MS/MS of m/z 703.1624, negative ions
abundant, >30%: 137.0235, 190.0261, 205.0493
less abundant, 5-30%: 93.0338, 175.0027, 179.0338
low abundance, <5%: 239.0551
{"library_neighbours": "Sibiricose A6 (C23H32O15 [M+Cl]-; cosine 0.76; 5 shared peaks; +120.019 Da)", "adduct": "[M+Cl]-", "formula": "C30H36O17", "diagnostic_ions": "179.0338 = caffeate", "class": "Cinnamic acids and derivatives", "np_class": "Shikimates and Phenylpropanoids; Phenylpropanoids (C6-C3)", "smiles": "COc1cc(C=CC(=O)OC2C(O)C(CO)OC2(CO)OC2OC(COC(=O)c3ccc(O)cc3)C(O)C(O)C2O)cc(OC)c1O", "name": "Tenuifoliside B", "main_genus": "Polygala", "instrument": "Orbitrap ID-X", "collision_energy": "NCE 60"}
